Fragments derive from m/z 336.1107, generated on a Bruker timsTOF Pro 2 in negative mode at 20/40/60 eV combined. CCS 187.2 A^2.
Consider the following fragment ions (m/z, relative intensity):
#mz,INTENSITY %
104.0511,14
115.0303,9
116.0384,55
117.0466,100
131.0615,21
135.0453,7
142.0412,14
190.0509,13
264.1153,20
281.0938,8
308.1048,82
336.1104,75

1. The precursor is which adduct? [M-H]-
2. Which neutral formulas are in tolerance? C17H15N5O3 (+1.4 ppm), C12H24ClF3NO2P (-1.6 ppm), C8H22Cl2FN7O2 (-4.8 ppm), C17H18ClF2N3 (+6.7 ppm), C14H19N5O3S (-8.6 ppm); 59 CHNOPSFCl formulas within 10 ppm
3. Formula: C17H15N5O3
4. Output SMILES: COC(=O)c1ccc(CNC(=O)c2cccc(-n3cnnn3)c2)cc1
5. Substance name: methyl 4-({[3-(1H-1,2,3,4-tetrazol-1-yl)phenyl]formamido}methyl)benzoate
